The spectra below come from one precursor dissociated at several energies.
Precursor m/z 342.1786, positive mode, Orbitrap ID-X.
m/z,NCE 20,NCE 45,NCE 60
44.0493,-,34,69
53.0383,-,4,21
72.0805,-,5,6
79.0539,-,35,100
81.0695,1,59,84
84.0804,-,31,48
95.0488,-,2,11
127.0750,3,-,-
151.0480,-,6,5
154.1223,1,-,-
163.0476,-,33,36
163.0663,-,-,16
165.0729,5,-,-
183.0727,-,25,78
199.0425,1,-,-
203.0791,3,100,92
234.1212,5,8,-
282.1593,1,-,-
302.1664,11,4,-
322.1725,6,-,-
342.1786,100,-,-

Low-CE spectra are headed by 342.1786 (C17H23F3N3O+); high-CE spectra are headed by 79.0539 (C6H7+).
{"adduct": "[M+H]+", "fragments": "302.1664 C17H21FN3O+, 203.0791 C9H10F3N2+, 183.0727 C9H9F2N2+, 163.0663 C9H8FN2+, 163.0476 C6H6F3N2+, 95.0488 C6H7O+, 84.0804 C5H10N+, 81.0695 C6H9+", "formula": "C17H22F3N3O", "name": "N-methyl-N-{[2-(trifluoromethyl)-5H,6H,7H,8H-imidazo[1,2-a]pyridin-6-yl]methyl}hept-6-ynamide", "smiles": "C#CCCCCC(=O)N(C)CC1CCc2nc(C(F)(F)F)cn2C1"}
